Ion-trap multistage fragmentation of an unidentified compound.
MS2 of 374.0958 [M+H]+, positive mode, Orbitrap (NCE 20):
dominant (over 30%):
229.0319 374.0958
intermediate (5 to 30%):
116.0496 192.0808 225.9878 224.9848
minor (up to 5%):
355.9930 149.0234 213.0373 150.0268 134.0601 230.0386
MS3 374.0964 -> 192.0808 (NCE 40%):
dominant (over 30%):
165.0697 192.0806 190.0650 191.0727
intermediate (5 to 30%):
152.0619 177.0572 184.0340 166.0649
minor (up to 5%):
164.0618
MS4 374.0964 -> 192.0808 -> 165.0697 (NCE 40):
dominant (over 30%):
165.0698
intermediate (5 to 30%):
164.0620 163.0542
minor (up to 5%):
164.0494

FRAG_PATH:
C21H16N3O2S+ -(C7H6N2O2S)-> C14H10N+ -(CHN)-> C13H9+
FORMULA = C21H15N3O2S
SMILES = c12ccccc1S(=O)(=O)N(Cc1ccccc1C#N)N=C2c1ccccc1
